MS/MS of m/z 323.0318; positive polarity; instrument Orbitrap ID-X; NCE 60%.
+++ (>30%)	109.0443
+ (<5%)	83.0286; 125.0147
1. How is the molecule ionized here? [M+H]+
2. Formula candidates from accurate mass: C14H11FN2O2S2 (-0.2 ppm), C8H11ClN6O4S (-1.8 ppm), C9H12ClFN6S2 (+2.4 ppm), C10H11ClF4O5 (+4.4 ppm); 54 CHNOPSFCl formulas within 5 ppm
3. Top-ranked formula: C14H11FN2O2S2
4. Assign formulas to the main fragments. 109.0443 C7H6F+
5. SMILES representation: O=S1(=O)N=C(SCc2ccc(F)cc2)Nc2ccccc21
